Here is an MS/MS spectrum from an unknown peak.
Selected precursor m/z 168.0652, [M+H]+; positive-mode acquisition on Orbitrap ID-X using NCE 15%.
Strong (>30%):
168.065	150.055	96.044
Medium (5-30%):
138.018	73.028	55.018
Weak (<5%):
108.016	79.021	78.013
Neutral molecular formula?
C8H9NO3
Annotation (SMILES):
O=C(O)CCn1ccccc1=O
